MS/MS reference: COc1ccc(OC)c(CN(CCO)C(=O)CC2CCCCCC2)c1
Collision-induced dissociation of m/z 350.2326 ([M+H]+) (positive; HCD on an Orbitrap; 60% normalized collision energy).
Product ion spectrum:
121.0647 100 C8H9O+
91.0541 49 C7H7+
151.0755 19 C9H11O2+
139.0755 17 C8H11O2+
95.0490 14 C6H7O+
123.0804 14 C8H11O+
106.0412 4 C7H6O+
108.0569 4 C7H8O+
69.0697 4 C5H9+
77.0384 3 C6H5+
78.0463 3 C6H6+
93.0697 3 C7H9+
74.0598 3 C3H8NO+
65.0384 3 C5H5+
